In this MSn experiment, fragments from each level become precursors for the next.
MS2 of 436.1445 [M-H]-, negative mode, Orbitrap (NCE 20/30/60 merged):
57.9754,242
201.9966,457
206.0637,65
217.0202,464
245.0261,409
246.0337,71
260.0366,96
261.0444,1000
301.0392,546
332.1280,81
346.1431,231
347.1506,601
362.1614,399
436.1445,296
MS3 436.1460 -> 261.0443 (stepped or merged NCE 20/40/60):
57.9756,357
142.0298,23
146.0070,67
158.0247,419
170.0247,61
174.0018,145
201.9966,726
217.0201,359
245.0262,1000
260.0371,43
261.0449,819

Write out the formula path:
C22H22N5O3S- -(C11H13NO)-> C11H9N4O2S-
Elemental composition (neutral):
C22H23N5O3S
Elucidated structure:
COc1cccc2cc(-c3nnc(SCC(=O)Nc4ccccc4C(C)C)n3N)oc12
